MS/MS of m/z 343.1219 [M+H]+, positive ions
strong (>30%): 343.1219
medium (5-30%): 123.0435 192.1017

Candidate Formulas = C17H18N4O2S (-1.2 ppm), C17H15F5N2 (-2.7 ppm), C12H21F3N4S2 (-3.9 ppm), C14H19FN4O3S (-4.6 ppm), C8H18F4N4O6 (-4.7 ppm); 36 CHNOPSFCl formulas within 5 ppm
Formula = C17H18N4O2S
Precursor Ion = C17H19N4O2S+
Fragments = 192.1017 C11H14NO2+, 123.0435 C7H7O2+
Smiles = Cc1cc(C(=O)N2CCN(c3ncnc4ccsc34)CC2)c(C)o1
Instrument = Orbitrap ID-X
Collision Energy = 20% (normalized)
